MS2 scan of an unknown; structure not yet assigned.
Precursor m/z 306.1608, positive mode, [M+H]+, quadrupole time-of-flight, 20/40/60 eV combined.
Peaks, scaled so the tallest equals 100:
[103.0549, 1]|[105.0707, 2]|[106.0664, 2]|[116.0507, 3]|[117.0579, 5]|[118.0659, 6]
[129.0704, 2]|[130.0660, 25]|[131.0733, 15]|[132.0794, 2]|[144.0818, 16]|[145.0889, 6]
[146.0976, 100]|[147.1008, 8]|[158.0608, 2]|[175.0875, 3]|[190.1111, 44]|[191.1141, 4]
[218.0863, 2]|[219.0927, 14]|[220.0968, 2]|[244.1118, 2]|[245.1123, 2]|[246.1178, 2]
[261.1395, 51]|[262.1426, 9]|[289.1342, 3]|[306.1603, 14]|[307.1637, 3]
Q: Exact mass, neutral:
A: 305.1528
Q: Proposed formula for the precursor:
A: C19H20N3O+
Q: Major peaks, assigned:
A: 261.1395 C18H17N2+, 190.1111 C11H14N2O+, 146.0976 C10H12N+, 144.0818 C10H10N+, 130.0660 C9H8N+
Q: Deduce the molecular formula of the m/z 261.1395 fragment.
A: C18H17N2+
Q: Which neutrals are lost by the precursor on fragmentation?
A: CH3NO (formamide (or NH3 + CO)) to 261.1395
Q: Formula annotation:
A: C19H19N3O
Q: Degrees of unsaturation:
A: 12
Q: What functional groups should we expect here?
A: amide; aniline nitrogen; nitrile; benzene ring
Q: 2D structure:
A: CC1CC(C(N)=O)c2ccccc2N1Cc1ccccc1C#N
Q: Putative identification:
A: 1-[(2-cyanophenyl)methyl]-2-methyl-1,2,3,4-tetrahydroquinoline-4-carboxamide
